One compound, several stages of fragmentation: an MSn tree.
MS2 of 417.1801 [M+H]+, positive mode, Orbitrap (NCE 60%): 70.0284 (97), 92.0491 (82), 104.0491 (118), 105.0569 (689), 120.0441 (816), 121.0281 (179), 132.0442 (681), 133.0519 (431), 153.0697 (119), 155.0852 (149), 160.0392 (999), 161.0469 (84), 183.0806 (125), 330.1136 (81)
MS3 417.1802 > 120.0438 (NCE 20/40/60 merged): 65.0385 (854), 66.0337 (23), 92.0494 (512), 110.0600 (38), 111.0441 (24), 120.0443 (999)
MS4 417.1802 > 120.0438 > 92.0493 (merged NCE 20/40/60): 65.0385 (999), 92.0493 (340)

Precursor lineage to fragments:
C25H25N2O4+ -(C18H19NO3)-> C7H6NO+ -(CO)-> C6H6N+
Identify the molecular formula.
C25H24N2O4
Best-matching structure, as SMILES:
O=C(COc1ccc(-c2ccccc2)cc1)Nc1ccc(C(=O)N2CCOCC2)cc1
